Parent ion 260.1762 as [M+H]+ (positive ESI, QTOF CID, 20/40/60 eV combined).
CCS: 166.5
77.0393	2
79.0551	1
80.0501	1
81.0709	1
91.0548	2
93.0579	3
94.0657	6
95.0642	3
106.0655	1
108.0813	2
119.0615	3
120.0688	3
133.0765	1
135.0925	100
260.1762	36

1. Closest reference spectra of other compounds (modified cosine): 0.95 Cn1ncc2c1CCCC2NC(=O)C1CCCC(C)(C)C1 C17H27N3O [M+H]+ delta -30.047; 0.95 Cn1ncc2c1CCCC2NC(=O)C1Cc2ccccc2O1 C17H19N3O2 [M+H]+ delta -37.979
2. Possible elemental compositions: C15H21N3O (+1.8 ppm), C12H22FN3O2 (-2.6 ppm), C10H21F4N3 (+6.8 ppm); 6 CHNOPSFCl formulas within 10 ppm
3. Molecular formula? C15H21N3O
4. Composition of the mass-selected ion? C15H22N3O+
5. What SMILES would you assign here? Cn1ncc2c1CCCC2NC(=O)C1CC=CCC1
